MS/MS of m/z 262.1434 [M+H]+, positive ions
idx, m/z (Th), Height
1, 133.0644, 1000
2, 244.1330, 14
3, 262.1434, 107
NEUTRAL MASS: 261.1365
FORMULA: C15H19NO3
FRAGMENTS: 133.0644 C9H9O+
GROUPS: carboxylic acid; amide; benzene ring; piperidine
SMILES: Cc1cccc(C)c1C(=O)N1CCCC(C(=O)O)C1
INSTRUMENT: Orbitrap ID-X
COLLISION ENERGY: NCE 20
